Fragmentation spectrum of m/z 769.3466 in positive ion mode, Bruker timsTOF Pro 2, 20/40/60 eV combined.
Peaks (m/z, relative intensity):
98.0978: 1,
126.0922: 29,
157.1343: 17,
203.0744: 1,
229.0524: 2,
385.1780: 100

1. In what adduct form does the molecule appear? [2M+H]+
2. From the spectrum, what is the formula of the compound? C19H21FN6O2
3. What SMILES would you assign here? CN(C(=O)Nc1ccn(-c2cccc(F)c2C#N)n1)C1CCN2CCOC1C2
